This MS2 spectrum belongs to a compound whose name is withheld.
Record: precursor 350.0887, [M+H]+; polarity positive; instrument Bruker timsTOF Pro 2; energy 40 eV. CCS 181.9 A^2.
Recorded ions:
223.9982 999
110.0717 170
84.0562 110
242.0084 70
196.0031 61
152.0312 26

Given [M+H]+, one obtains M = 350.0887 - 1.0073 = 349.0814 Da.
Of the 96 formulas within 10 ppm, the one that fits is C15H13F2N5OS (+1.5 ppm, RDBE 11).
Interpreting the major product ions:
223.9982 C10H4F2NOS+, loss of C5H10N4
196.0031 C9H4F2NS+, loss of C6H10N4O
110.0717 C5H8N3+, loss of C10H6F2N2OS
84.0562 C3H6N3+, loss of C12H8F2N2OS
Pretty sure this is 2-(2,6-difluorophenyl)-N-[1-(4-methyl-4H-1,2,4-triazol-3-yl)ethyl]-1,3-thiazole-4-carboxamide, C15H13F2N5OS, SMILES c1ccc(F)c(-c2nc(C(=O)NC(C)c3nncn3C)cs2)c1F.
Heads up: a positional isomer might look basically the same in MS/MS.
